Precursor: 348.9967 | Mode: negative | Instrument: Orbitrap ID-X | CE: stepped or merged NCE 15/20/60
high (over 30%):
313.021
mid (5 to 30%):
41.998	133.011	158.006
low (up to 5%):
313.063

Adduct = [M+Cl]-
Formula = C16H11ClN2OS
Smiles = c1cccc2scc(C(=O)NN=Cc3cccc(Cl)c3)c12
